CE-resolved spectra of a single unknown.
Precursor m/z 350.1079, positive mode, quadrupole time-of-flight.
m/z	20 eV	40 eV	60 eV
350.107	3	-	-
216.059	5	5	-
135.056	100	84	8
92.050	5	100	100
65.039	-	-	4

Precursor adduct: [M+H]+. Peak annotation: 135.056 C7H7N2O+. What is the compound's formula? C17H17ClFN3O2. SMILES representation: O=C(NCc1ccccn1)N1CCOC(c2ccc(F)c(Cl)c2)C1.
